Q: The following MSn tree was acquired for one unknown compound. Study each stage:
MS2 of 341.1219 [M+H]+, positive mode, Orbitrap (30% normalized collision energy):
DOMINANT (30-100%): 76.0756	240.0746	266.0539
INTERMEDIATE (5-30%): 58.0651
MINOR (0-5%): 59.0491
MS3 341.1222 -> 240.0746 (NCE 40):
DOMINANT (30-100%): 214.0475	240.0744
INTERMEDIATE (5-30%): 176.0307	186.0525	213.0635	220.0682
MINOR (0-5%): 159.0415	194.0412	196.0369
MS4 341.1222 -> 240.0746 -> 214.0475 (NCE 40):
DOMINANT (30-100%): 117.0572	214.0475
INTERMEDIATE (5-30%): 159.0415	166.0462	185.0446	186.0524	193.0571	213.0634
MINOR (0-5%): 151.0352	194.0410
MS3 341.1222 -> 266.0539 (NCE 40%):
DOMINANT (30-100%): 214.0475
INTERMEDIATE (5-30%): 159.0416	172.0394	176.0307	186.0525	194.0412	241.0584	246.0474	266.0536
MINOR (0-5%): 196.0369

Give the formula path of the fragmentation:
C15H16F3N4O2+ -(C4H7NO2)-> C11H9F3N3+
C15H16F3N4O2+ -(C3H9NO)-> C12H7F3N3O+
Formula	C15H15F3N4O2
Smiles	N(C(=O)NC(C)CO)c1cnc(-c2cccc(C(F)(F)F)c2)cn1
